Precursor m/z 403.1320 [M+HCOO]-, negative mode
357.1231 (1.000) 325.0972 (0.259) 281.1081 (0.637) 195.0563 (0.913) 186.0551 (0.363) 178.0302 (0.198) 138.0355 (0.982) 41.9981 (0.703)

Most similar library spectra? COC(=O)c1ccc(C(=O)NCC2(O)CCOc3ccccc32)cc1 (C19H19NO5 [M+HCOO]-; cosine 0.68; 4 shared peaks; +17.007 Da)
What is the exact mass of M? 358.1329
What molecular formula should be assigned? C19H19FN2O4
Fragment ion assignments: 41.9981 CNO-
Enter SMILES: N(CC(=O)NC(Cc1ccccc1)C(=O)OC)C(=O)c1ccc(F)cc1
MS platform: Orbitrap ID-X, MSn scans merged into one pseudo-MS2
Which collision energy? stepped or merged NCE 15/20/40/60
